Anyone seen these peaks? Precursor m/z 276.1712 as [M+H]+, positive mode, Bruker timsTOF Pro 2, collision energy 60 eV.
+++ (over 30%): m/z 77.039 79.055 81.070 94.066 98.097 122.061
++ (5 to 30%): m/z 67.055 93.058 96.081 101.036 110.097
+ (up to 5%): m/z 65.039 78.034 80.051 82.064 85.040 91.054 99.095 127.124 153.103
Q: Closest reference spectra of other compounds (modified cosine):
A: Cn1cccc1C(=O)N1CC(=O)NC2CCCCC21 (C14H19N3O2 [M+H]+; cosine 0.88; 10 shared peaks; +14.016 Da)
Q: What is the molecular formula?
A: C15H21N3O2
Q: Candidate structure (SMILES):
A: Cc1cc(C)c(C(=O)N2CC(=O)NC3CCCCC32)[nH]1
Q: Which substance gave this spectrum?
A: 4-(3,5-dimethyl-1H-pyrrole-2-carbonyl)-decahydroquinoxalin-2-one
